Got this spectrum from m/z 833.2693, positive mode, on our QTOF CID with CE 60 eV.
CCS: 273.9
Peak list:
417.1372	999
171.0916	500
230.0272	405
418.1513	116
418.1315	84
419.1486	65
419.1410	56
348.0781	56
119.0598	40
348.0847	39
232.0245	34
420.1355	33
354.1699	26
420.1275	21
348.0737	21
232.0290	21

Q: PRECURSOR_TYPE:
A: [2M+H]+
Q: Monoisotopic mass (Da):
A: 416.1307
Q: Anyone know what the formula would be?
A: C23H20N4O2S
Q: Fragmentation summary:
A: 230.0272 C12H8NO2S+, 171.0916 C11H11N2+, 119.0598 C7H7N2+
Q: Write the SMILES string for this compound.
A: O=C(Nc1cccc(C(=O)N2CCCC2c2nc3ccccc3[nH]2)c1)c1cccs1
